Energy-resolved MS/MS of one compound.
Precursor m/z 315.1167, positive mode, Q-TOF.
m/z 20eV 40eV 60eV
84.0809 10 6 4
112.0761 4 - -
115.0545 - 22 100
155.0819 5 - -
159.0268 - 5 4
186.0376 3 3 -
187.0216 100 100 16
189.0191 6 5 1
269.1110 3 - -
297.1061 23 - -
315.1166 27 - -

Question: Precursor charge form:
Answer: [M+H]+
Question: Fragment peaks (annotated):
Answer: 297.1061 C17H17N2OS+; 187.0216 C11H7OS+
Question: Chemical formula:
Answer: C17H18N2O2S
Question: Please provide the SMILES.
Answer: c1(C(=O)NC2CCCCNC2=O)cc(-c2ccccc2)cs1
Question: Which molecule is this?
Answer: N-(2-oxoazepan-3-yl)-4-phenylthiophene-2-carboxamide
